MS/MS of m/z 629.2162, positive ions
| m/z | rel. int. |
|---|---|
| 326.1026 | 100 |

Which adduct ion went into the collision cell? [2M+Na]+. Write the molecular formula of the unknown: C14H14FN5O2. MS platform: Bruker timsTOF Pro 2. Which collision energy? 20 eV. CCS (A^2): 233.7.
